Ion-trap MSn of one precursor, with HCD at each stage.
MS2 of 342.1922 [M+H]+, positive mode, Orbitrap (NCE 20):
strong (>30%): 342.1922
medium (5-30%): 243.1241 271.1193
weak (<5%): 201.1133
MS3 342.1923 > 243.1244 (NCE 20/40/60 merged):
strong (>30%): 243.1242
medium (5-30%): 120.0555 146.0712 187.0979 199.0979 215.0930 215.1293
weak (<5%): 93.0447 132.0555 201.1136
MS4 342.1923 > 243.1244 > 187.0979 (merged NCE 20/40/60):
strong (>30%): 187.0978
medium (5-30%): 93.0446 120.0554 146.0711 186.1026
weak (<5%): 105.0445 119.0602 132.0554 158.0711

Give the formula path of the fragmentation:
C18H24N5O2+ -(C5H9NO)-> C13H15N4O+ -(C3H4O)-> C10H11N4+
1. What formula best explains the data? C18H23N5O2
2. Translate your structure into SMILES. O=C(C1CN(c2nccn3nc(C4CC4)cc23)CCO1)N1CCCC1
